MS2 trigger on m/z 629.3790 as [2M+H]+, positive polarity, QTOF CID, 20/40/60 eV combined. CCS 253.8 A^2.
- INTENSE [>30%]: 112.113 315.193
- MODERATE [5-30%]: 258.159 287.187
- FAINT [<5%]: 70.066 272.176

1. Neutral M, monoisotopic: 314.1855
2. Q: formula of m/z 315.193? C16H23N6O+
3. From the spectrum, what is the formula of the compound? C16H22N6O
4. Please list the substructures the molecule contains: amide, tertiary amine, benzene ring, piperidine
5. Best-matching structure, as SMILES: CC1CCN(CC(=O)Nc2cccc(-c3nnnn3C)c2)CC1
